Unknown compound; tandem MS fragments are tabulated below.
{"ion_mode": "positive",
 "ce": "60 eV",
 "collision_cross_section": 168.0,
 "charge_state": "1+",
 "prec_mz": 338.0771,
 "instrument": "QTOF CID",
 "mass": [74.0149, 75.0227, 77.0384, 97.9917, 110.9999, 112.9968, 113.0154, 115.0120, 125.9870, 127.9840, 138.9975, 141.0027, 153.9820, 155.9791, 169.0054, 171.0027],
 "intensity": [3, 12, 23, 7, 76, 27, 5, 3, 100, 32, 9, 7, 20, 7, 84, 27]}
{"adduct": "[M+H]+", "formula": "C14H15ClF3NO3", "smiles": "COc1cc(Cl)ccc1C(=O)N1CCCC(O)(C(F)(F)F)C1"}
